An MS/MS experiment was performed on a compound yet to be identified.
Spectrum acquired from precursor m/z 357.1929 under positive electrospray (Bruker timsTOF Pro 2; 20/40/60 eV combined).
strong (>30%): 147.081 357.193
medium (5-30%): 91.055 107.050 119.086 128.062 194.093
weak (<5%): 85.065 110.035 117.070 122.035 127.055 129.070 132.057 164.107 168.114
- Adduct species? [M+H]+
- Proposed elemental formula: C19H24N4O3
- Inferred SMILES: O=C(NCCc1ccc2c(c1)CCO2)Nc1cnn(CC2CCCO2)c1
